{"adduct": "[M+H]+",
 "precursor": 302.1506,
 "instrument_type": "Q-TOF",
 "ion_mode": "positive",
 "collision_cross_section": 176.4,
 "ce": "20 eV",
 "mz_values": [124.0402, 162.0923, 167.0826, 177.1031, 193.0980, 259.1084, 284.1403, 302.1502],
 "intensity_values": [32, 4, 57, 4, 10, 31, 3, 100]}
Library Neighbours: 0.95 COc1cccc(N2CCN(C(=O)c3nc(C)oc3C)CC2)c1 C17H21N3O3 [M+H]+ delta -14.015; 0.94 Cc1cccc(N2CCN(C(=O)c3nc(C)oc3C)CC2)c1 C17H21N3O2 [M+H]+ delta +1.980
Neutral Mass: 301.1426
Formula: C16H19N3O3
Name: 3-[4-(2,5-dimethyl-1,3-oxazole-4-carbonyl)piperazin-1-yl]phenol
Smiles: Cc1nc(C(=O)N2CCN(c3cccc(O)c3)CC2)c(C)o1
